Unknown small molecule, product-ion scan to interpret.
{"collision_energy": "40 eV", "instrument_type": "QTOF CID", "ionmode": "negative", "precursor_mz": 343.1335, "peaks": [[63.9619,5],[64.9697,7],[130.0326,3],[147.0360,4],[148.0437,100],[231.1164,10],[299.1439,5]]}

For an [M-H]- ion, the uncharged species has mass 343.1335 + 1.0073 = 344.1408 Da.
10 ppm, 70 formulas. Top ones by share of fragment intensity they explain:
C15H24N2O5S +0.5 ppm, 100%
C13H26F2N2O2S2 +1.2 ppm, 97%
C12H25FN2O6S -2.8 ppm, 97%
C10H25ClN6O3S +3.0 ppm, 100%
Fragment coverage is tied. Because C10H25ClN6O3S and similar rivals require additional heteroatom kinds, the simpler C15H24N2O5S is chosen (+0.5 ppm; RDBE 5).
Reading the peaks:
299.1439 C14H23N2O3S-, loss of carbon dioxide (CO2)
231.1164 C10H19N2O2S-, loss of C5H4O3
148.0437 C5H10NO2S-, loss of C10H13NO3
147.0360 C5H9NO2S-, loss of C10H14NO3
130.0326 C5H8NOS-, loss of C10H15NO4
64.9697 HO2S-, loss of C15H22N2O3
63.9619 O2S-, loss of C15H23N2O3
Give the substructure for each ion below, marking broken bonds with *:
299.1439 *C1(C(=O)N2CCCC(S(=O)(=O)NC3CCCC3)C2)CC1
231.1164 *N1CCCC(S(=O)(=O)NC2CCCC2)C1
148.0437 *S(=O)(=O)NC1CCCC1
147.0360 *S(=O)(=O)NC1CCCC1
The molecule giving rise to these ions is O=C(O)C1(C(=O)N2CCCC(S(=O)(=O)NC3CCCC3)C2)CC1 (C15H24N2O5S).
